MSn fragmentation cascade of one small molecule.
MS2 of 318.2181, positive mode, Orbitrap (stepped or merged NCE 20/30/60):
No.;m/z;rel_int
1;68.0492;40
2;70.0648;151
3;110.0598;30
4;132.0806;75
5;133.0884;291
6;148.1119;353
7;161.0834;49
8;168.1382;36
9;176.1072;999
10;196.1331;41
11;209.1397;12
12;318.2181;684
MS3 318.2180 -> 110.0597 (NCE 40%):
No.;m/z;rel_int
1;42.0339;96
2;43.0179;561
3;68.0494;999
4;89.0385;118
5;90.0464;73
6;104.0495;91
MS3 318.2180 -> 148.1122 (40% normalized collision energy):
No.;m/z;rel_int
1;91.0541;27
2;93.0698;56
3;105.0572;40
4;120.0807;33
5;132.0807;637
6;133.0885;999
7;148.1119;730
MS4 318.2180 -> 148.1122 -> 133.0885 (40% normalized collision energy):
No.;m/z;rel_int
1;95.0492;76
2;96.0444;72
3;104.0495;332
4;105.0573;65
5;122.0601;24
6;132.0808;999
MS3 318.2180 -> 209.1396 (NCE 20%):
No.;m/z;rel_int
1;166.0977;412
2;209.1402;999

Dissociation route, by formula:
C18H28N3O2+ -(C12H20N2O)-> C6H8NO+
C18H28N3O2+ -(C8H14N2O2)-> C10H14N+ -(CH3)-> C9H11N+
1. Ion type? [M+H]+
2. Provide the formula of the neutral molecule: C18H27N3O2
3. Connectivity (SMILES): CCc1nc(C(C)C)ccc1C(=O)N1CCCN(C(C)=O)CC1
